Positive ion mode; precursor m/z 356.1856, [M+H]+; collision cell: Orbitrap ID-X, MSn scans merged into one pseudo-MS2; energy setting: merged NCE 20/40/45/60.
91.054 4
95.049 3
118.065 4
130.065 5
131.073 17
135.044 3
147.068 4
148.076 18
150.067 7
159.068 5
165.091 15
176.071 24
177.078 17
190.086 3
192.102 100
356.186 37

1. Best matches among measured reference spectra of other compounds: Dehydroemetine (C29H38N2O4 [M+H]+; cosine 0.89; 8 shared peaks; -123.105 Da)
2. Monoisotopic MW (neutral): 355.1784
3. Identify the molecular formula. C21H25NO4
4. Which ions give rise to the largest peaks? 192.102 C11H14NO2+; 177.078 C10H11NO2+; 176.071 C10H10NO2+; 165.091 C10H13O2+; 150.067 C9H10O2+; 148.076 C9H10NO+; 131.073 C9H9N+; 130.065 C9H8N+
5. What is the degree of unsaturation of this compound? 10
6. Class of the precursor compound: Protoberberine alkaloids and derivatives
7. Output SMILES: COc1cc2c(cc1OC)C1Cc3ccc(OC)c(OC)c3CN1CC2
8. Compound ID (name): Rotundine
